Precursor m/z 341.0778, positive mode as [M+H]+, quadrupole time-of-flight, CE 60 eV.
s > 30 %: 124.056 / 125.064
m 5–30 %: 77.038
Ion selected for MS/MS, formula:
C15H15F2N2O3S+
Diagnostic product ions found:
77.038 = phenyl
What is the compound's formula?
C15H14F2N2O3S
Q: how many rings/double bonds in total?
9
What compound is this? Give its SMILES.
CC(=O)Nc1cc(S(=O)(=O)N(C)c2ccccc2F)ccc1F
